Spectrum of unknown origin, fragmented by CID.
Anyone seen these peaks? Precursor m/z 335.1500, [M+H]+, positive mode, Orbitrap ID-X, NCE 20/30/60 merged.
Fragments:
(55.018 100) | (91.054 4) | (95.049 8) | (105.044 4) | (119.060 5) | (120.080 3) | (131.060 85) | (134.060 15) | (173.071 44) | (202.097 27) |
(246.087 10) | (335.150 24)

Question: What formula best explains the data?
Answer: C19H18N4O2
Question: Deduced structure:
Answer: n1c(-c2ccccc2)noc1C1CN(C(=O)Nc2ccccc2C)C1
